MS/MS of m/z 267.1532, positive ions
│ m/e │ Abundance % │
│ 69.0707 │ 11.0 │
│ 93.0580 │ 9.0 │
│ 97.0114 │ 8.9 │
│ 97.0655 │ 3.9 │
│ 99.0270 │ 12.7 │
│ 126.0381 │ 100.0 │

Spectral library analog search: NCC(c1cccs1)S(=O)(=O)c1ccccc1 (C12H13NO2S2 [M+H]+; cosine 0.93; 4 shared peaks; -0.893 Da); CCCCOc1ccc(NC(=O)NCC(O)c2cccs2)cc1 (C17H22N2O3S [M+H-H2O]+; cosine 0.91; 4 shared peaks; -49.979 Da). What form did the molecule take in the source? [M+H]+. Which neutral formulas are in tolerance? C14H22N2OS (+2.4 ppm), C9H17F3N6 (-2.8 ppm), C19H19F (-4.3 ppm), C13H27ClOS (-4.5 ppm), C7H19FN8S (+8.2 ppm); 14 CHNOPSFCl formulas within 10 ppm. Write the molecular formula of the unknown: C14H22N2OS. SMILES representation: CN(C)C(CNC(=O)C1CCCC1)c1ccsc1. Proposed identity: N-[2-(dimethylamino)-2-(thiophen-3-yl)ethyl]cyclopentanecarboxamide. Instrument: Bruker timsTOF Pro 2. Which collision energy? 40 eV. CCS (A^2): 164.5.
